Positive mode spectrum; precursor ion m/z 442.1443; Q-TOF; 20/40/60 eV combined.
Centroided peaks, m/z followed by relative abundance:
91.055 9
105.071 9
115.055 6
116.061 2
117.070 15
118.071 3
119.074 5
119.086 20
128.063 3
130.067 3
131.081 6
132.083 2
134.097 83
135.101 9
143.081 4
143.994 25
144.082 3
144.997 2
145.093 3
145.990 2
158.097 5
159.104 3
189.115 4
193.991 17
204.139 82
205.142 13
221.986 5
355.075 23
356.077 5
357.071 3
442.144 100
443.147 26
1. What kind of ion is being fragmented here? [M+H]+
2. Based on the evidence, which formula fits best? C20H25F2N3O2S2
3. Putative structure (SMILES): Cc1ccc(C(CN2CCOCC2)NC(=O)Cc2sc(SC(F)F)nc2C)cc1
